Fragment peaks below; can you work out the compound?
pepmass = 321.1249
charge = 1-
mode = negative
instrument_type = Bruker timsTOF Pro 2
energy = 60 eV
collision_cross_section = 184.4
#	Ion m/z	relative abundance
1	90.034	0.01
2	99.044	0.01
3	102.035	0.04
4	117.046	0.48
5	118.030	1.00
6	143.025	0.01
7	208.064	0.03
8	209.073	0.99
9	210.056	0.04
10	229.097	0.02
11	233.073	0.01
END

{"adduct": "[M-H]-", "formula": "C19H18N2O3", "smiles": "c1ccc2nc(-c3ccc(NC(=O)C4CCCOC4)cc3)oc2c1"}
